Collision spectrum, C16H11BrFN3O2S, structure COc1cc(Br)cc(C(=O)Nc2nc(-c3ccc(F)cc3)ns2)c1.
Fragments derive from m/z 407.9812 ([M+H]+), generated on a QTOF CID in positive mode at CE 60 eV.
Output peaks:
strong (>30%): 156.948 78.045 169.936 184.961
medium (5-30%): 154.949 [C6H4Br+] 212.957 77.038 [C6H5+] 154.945 214.949
weak (<5%): 187.957 182.958 105.032 [C7H5O+]
Collision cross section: 187.3
